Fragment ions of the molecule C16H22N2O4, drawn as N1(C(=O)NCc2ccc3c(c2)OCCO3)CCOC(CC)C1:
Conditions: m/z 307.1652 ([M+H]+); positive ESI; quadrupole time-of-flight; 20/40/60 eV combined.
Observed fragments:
strong (>30%): 142.0866 [C7H12NO2+] 149.0602 [C9H9O2+]
medium (5-30%): 70.0290 [C3H4NO+] 77.0388 [C6H5+] 105.0337 [C7H5O+] 116.1074 [C6H14NO+] 121.0651 [C8H9O+] 123.0443 [C7H7O2+] 171.1132 [C8H15N2O2+]
weak (<5%): 91.0545 [C7H7+] 93.0703 [C7H9+] 131.0492 [C9H7O+] 307.1656 [C16H23N2O4+]
Collision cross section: 176.1
